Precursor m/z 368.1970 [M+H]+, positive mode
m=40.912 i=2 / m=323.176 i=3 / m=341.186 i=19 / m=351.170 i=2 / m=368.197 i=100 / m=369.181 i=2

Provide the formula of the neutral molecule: C21H25N3O3
Fragmentation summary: 323.176 C20H23N2O2+
Which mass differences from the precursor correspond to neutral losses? CH3NO (formamide (or NH3 + CO)) to 323.176
Putative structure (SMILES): Cc1nc(C)c(-c2ccc(C3CCC(CC(=O)O)CC3)cc2)nc1C(N)=O
MS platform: Orbitrap ID-X
Collision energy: NCE 20
